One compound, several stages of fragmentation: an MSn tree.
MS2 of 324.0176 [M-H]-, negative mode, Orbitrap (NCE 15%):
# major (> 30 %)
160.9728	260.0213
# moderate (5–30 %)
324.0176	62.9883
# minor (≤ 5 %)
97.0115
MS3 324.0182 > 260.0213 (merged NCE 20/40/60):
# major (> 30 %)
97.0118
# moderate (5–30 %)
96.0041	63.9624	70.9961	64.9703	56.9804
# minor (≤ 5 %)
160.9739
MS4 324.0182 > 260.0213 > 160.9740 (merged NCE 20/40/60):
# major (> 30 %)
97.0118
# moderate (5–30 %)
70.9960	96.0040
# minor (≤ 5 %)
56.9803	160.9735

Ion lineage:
C11H12F2NO4S2- -(CHFO2)-> C10H11FNO2S2- -(C5H6FN)-> C5H5O2S2-
Formula: C11H13F2NO4S2
Smiles: Cc1ccsc1S(=O)(=O)N1CCC(C(=O)O)C(F)(F)C1
